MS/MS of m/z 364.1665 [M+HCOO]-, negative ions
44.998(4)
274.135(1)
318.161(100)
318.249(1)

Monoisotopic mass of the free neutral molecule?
319.1685
Possible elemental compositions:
C20H21N3O (-0.5 ppm), C12H23ClFN7 (-1.4 ppm), C15H21F4N3 (+3.6 ppm); 12 CHNOPSFCl formulas within 5 ppm
Which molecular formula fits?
C20H21N3O
Which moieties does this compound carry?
alcohol, benzene ring, indole, imidazole
In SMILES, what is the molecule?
Cc1[nH]c2ccccc2c1Cc1nc2ccccc2n1CC(C)O
Which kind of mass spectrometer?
Orbitrap ID-X
Energy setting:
NCE 15
